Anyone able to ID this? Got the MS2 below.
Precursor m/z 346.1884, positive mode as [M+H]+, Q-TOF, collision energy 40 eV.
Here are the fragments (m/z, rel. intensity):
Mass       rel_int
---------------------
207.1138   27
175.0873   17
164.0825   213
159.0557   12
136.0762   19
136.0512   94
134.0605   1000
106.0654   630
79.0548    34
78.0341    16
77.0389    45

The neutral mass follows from [M+H]+ as 346.1884 - 1.0073 = 345.1811 Da.
formula_candidates=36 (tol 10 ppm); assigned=C17H23N5O3; error=+3.0 ppm; rdbe=9
Observed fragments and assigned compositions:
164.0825 C8H10N3O+, loss of C9H14N2O2
136.0512 C6H6N3O+, loss of C11H18N2O2
134.0605 C8H8NO+, loss of C9H16N4O2
106.0654 C7H8N+, loss of C10H16N4O3
77.0389 C6H5+, loss of C11H19N5O3
Substructure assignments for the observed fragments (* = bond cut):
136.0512 *CC(*)c1n[nH]c(=O)n1CC
134.0605 *C(=O)c1cncc(CC)c1
106.0654 *c1cncc(CC)c1
Formula C17H23N5O3 - structure CCc1cncc(C(=O)N2CC(OC)CC2c2n[nH]c(=O)n2CC)c1.
